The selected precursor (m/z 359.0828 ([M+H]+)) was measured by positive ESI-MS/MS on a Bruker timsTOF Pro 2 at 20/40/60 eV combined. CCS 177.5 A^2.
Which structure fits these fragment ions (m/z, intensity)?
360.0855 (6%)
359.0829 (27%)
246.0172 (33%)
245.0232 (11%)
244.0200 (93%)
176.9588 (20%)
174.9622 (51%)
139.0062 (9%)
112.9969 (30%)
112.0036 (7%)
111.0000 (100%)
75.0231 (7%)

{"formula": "C15H19ClN2O4S", "groups": "amide, sulfonamide, benzene ring, morpholine, pyrrolidine, aryl chloride", "smiles": "O=C(C1CCCN1S(=O)(=O)c1ccc(Cl)cc1)N1CCOCC1"}
